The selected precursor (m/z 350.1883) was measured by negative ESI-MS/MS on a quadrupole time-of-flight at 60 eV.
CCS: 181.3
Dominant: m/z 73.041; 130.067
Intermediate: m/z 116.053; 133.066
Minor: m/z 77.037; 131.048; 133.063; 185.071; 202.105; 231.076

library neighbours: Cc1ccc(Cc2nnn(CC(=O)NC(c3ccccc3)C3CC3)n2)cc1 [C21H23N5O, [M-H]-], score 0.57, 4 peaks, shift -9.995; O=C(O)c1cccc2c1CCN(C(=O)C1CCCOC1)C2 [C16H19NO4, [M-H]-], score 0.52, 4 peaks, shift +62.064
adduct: [M-H]-
formula: C21H25N3O2
fragments: 133.066 C9H9O-; 130.067 C9H8N-; 73.041 C2H5N2O-
smiles: c1ccc(C(CCO)CNC(=O)C(N)Cc2c[nH]c3ccccc23)cc1
name: (2R)-2-amino-N-(4-hydroxy-2-phenylbutyl)-3-(1H-indol-3-yl)propanamide
